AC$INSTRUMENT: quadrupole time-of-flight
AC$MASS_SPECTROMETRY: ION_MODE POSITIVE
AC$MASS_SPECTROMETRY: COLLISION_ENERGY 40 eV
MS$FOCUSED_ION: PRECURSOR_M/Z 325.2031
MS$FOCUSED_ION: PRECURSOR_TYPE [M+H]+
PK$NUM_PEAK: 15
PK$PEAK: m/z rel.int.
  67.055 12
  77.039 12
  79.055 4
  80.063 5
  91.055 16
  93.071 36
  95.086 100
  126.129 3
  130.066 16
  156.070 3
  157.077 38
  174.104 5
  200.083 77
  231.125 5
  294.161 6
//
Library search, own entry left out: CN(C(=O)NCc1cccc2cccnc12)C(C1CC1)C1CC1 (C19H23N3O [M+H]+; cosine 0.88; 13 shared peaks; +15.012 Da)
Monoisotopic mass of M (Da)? 324.1950
Which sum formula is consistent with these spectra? C19H24N4O
Precursor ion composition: C19H25N4O+
Product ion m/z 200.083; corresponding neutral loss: C8H15N
Sum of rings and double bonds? 10
What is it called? 3-(dicyclopropylmethyl)-1-{[2-(1H-imidazol-1-yl)phenyl]methyl}-3-methylurea
Proposed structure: CN(C(=O)NCc1ccccc1-n1ccnc1)C(C1CC1)C1CC1
